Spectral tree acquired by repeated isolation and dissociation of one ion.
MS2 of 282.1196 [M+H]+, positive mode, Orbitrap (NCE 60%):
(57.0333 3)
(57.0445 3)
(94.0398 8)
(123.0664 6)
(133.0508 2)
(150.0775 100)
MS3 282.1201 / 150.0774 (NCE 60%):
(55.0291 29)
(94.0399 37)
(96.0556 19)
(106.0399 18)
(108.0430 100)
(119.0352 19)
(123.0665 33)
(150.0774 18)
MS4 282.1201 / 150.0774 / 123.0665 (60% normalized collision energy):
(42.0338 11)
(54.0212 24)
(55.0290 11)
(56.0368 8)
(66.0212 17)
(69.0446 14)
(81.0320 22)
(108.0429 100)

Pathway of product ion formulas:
C11H16N5O4+, minus C5H8O4 gives C6H8N5+, minus CHN gives C5H7N4+
Q: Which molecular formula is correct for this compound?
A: C11H15N5O4
Q: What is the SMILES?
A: c1(NC)ncnc2c1ncn2C1OC(CO)C(O)C1O
Q: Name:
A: N6-Methyladenosine
